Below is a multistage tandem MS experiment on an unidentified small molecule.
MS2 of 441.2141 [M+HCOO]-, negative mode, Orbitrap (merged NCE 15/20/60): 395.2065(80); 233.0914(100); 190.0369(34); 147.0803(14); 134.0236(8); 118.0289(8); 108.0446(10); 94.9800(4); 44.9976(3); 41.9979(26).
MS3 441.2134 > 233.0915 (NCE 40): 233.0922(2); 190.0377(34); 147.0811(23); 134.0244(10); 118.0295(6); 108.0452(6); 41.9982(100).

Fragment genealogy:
C23H29N4O5- -(C11H16N2O2)-> C12H13N2O3-
{"formula": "C22H28N4O3", "smiles": "C1CN(c2ccccc2)CCN1C(=O)NC(C(=O)Nc1ccc(O)cc1)C(C)C"}
